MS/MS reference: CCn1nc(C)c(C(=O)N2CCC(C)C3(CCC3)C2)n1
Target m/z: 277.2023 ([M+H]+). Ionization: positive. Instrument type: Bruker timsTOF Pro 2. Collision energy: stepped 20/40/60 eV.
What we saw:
intense [over 30%] at m/z 138.0673 277.2027.
moderate [5 to 30%] at m/z 110.0357 167.0939.
faint [up to 5%] at m/z 81.0706 155.0936.
